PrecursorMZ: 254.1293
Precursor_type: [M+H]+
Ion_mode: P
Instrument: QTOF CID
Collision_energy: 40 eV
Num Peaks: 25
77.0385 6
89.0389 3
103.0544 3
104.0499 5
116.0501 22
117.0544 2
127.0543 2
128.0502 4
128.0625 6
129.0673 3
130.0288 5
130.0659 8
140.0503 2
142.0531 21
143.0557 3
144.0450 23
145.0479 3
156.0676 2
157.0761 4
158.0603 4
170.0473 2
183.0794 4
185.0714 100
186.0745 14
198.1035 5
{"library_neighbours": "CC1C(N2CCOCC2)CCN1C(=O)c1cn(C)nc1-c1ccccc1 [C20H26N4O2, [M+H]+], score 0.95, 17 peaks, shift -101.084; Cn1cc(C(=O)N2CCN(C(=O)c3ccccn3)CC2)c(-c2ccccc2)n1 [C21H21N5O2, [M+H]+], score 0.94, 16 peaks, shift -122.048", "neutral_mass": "253.1215", "formula": "C15H15N3O", "fragments": "185.0714 C11H9N2O+, 142.0531 C9H6N2+, 77.0385 C6H5+", "groups": "amide, benzene ring, pyrazole, alkyne", "smiles": "C#CCN(C)C(=O)c1cn(C)nc1-c1ccccc1"}
